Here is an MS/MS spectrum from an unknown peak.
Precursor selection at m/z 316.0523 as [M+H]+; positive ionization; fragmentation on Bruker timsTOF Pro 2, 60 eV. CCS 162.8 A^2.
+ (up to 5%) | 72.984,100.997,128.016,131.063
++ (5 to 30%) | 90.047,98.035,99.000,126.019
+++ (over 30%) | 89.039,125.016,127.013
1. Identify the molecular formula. C12H14ClN3O3S
2. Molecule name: 5-[(3-chlorophenyl)methanesulfonyl]-4-propyl-4H-1,2,4-triazol-3-ol
3. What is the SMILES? CCCn1c(O)nnc1S(=O)(=O)Cc1cccc(Cl)c1
